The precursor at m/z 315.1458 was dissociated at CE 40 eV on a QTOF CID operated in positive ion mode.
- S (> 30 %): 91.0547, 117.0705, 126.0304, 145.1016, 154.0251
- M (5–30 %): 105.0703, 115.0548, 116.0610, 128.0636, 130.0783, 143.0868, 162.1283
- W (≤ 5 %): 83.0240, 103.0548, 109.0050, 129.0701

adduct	[M+H]+
formula	C16H18N4O3
diagnostic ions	91.0547 = benzyl/tropylium
smiles	CCC1c2ccccc2CCN1C(=O)c1[nH]c(=O)[nH]c(=O)c1N
